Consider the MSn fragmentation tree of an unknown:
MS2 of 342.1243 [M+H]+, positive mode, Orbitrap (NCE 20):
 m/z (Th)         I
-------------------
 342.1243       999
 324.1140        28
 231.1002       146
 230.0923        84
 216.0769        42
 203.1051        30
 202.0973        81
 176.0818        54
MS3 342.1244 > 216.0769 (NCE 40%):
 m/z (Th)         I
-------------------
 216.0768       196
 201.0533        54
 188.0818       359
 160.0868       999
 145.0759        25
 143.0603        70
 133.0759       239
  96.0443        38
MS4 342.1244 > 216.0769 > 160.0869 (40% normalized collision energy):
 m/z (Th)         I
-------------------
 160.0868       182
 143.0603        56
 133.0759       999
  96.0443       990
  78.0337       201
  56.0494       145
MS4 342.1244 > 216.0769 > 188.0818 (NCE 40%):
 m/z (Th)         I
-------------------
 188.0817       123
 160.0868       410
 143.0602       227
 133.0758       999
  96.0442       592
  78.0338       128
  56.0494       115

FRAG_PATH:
C18H17FN3O3+ -(C7H7FO)-> C11H10N3O2+ -(C2O2)-> C9H10N3+
C18H17FN3O3+ -(C7H7FO)-> C11H10N3O2+ -(CO)-> C10H10N3O+
What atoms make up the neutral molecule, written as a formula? C18H16FN3O3. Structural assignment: c1(=O)c(NC(=O)C(C)Oc2ccccc2F)c(C)nc2ccccn12.
